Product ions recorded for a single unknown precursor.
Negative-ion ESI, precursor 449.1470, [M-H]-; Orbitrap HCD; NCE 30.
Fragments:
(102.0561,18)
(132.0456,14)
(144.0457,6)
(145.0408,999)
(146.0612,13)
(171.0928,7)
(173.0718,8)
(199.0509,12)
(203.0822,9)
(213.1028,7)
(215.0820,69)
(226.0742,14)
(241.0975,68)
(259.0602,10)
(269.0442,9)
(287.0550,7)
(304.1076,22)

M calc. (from [M-H]-): 449.1470 + 1.0073 = 450.1543 Da
Candidates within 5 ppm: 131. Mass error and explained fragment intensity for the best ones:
C22H28FN2O3PS +0.1 ppm, 100%
C14H24FN8O6P +0.5 ppm, 100%
C23H22N4O6 +0.8 ppm, 100%
C21H24F2N4O3S +1.2 ppm, 100%
Candidate C23H22N4O6 preferred (+0.8 ppm, RDBE 15); candidates such as C14H24FN8O6P achieve the same coverage only with more heteroatom kinds.
Subformula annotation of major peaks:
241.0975 C14H13N2O2-, loss of C9H8N2O4
215.0820 C12H11N2O2-, loss of C11H10N2O4
145.0408 C8H5N2O-, loss of C15H16N2O5
Interpreted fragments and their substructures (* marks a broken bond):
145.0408 *n1cnc2ccccc2c1=O
What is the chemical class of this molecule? Organoheterocyclic compounds > Diazanaphthalenes > Benzodiazines
Structure: CC1(C)C(=O)N2c3ccccc3C(O)(CC(C(=O)O)n3cnc4ccccc4c3=O)C2N1O (C23H22N4O6).
